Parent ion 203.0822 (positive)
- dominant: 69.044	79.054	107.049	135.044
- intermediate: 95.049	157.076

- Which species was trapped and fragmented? [M+H]+
- Empirical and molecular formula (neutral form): C11H10N2O2
- Fragmentation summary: 135.044 C8H7O2+, 107.049 C7H7O+, 69.044 C3H5N2+
- Compound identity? 2-phenyl-2-(1H-pyrazol-1-yl)acetic acid
- Canonical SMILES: O=C(O)C(c1ccccc1)n1cccn1
- MS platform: Orbitrap ID-X
- Energy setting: NCE 30
